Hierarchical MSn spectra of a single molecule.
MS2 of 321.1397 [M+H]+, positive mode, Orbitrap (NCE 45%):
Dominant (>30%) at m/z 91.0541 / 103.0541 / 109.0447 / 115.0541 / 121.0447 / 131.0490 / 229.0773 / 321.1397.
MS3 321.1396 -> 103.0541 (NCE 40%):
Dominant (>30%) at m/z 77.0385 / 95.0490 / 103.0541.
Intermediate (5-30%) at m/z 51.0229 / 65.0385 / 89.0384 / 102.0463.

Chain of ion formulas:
C20H18FN2O+ -(C12H11FN2O)-> C8H7+
Question: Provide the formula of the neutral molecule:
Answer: C20H17FN2O
Question: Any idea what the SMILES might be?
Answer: Cc1noc2c1N=C(c1ccc(F)cc1)CC(c1ccccc1)C2
